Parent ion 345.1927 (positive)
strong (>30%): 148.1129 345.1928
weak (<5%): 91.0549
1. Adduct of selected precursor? [M+H]+
2. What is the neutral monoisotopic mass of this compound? 344.1848
3. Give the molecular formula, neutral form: C18H24N4O3
4. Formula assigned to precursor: C18H25N4O3+
5. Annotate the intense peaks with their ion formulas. 148.1129 C10H14N+, 91.0549 C7H7+
6. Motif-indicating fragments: 91.0549 = benzyl/tropylium
7. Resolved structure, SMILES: Cc1nnc(C2CN(C(=O)C(C)N(C)Cc3ccccc3)CCO2)o1
8. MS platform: Bruker timsTOF Pro 2
9. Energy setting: 20 eV
10. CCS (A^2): 175.3
